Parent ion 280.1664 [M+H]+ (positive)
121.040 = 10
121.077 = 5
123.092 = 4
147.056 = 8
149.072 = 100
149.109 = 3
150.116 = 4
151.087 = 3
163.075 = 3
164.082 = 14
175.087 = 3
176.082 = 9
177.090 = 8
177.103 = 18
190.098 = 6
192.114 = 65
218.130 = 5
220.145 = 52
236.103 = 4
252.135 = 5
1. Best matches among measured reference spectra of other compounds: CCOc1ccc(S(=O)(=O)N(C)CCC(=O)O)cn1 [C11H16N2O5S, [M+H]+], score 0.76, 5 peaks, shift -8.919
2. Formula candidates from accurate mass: C14H21N3O3 (+3.0 ppm), C12H18FN7 (-5.9 ppm), C9H22ClN7O (+6.0 ppm), C14H21F4N (-6.8 ppm), C9H19F2N7O (-10.0 ppm); 12 CHNOPSFCl formulas within 10 ppm
3. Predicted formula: C14H21N3O3
4. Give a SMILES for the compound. CCN(CC)c1ccc(C(=O)NC(C)C(=O)OC)cn1
5. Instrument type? Bruker timsTOF Pro 2
6. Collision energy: 40 eV
7. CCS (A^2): 171.3
